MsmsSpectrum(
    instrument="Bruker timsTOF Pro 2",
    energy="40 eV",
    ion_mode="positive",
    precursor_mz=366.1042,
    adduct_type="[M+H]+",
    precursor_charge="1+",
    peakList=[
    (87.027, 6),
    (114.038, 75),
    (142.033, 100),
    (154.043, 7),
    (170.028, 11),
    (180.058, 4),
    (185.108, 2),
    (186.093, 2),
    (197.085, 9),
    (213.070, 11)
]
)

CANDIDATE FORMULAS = C17H20ClN3O2S (+1.2 ppm), C15H13F6N3O (+1.8 ppm), C14H21Cl2F4NO (+9.0 ppm); 118 CHNOPSFCl formulas within 10 ppm
FORMULA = C17H20ClN3O2S
FRAGMENTS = 197.085 C10H14ClN2+, 170.028 C7H8NO2S+, 154.043 C8H9ClN+, 142.033 C6H8NOS+, 114.038 C5H8NS+
SMILES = Cc1sc(=O)n(CC(=O)N2CCNCC2c2ccccc2Cl)c1C
